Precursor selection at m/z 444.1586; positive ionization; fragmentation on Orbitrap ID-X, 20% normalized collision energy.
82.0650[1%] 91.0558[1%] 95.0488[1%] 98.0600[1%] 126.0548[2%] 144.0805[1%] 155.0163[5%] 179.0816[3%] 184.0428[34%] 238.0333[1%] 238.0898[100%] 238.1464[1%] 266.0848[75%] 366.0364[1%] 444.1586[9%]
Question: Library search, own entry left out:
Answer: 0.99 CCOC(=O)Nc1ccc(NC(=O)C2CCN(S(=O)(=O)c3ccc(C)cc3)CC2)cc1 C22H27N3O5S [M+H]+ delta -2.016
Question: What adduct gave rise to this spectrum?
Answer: [M+H]+
Question: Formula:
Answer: C22H25N3O5S
Question: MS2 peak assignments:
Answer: 238.0898 C12H16NO2S+; 184.0428 C8H10NO2S+; 155.0163 C7H7O2S+
Question: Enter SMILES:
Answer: COc1cccc(-c2noc(C3CCN(S(=O)(=O)c4ccc(C)cc4)CC3)n2)c1OC
